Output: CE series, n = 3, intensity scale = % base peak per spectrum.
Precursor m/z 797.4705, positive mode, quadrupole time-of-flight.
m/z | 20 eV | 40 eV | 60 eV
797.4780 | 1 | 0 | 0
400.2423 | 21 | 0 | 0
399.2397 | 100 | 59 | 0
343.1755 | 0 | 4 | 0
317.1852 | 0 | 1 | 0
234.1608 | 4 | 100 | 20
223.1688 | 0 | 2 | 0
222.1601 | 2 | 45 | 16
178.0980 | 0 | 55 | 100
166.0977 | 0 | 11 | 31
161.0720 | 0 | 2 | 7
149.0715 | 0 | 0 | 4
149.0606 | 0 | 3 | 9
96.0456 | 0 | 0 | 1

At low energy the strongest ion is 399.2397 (C22H31N4O3+), but at high energy 178.0980 (C9H12N3O+) outgrows it.
adduct	[2M+H]+
fragments	399.2397 C22H31N4O3+; 234.1608 C13H20N3O+; 222.1601 C12H20N3O+; 178.0980 C9H12N3O+; 166.0977 C8H12N3O+
formula	C22H30N4O3
smiles	CC(C)(C)N1C(=O)CC(CNC(=O)c2ccc(COC)cc2)C1c1cnn(C)c1
